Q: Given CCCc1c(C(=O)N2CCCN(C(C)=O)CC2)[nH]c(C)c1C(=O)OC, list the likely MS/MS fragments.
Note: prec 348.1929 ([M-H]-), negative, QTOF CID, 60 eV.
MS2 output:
strong (>30%): 165.079 [C9H11NO2-] 180.103 [C10H14NO2-]
medium (5-30%): 92.051 [C6H6N-] 106.066 [C7H8N-] 120.083 [C8H10N-] 121.054 [C7H7NO-] 148.077 [C9H10NO-] 150.057 [C8H8NO2-] 150.092 [C9H12NO-] 151.063 [C8H9NO2-] 192.067 [C10H10NO3-]
